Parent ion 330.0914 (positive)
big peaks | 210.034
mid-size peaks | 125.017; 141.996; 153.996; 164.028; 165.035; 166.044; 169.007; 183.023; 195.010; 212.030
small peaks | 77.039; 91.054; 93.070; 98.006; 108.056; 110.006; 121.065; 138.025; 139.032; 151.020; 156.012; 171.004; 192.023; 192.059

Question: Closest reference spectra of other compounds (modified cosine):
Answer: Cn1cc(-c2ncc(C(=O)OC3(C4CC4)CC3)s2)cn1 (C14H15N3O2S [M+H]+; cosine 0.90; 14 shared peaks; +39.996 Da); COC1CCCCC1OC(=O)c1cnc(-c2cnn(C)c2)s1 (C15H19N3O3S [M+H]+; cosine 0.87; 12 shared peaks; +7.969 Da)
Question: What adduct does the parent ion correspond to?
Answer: [M+H]+
Question: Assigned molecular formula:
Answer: C16H15N3O3S
Question: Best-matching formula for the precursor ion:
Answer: C16H16N3O3S+
Question: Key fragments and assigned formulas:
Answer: 192.059 C9H10N3S+, 192.023 C8H6N3OS+, 166.044 C7H8N3S+, 164.028 C7H6N3S+, 156.012 C6H6NO2S+, 153.996 C6H4NO2S+, 141.996 C5H4NO2S+, 98.006 C4H4NS+
Question: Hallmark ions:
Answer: 77.039 = phenyl
Question: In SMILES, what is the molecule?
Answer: Cn1cc(-c2ncc(C(=O)OCCOc3ccccc3)s2)cn1
Question: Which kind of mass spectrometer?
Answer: Bruker timsTOF Pro 2
Question: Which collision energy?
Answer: 40 eV
Question: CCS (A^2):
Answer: 175.9
